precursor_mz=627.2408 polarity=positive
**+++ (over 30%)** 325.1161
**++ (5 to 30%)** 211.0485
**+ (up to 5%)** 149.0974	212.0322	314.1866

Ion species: [2M+Na]+
What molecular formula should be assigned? C16H18N2O4
MS2 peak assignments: 325.1161 C16H18N2NaO4+, 212.0322 C10H7NNaO3+, 211.0485 C10H8N2NaO2+
What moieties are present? carboxylic acid; amide; benzene ring
What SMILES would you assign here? CCC(C)(CC(=O)O)NC(=O)c1coc(-c2ccccc2)n1
Instrument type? Bruker timsTOF Pro 2
CE: 40 eV
CCS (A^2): 246.1
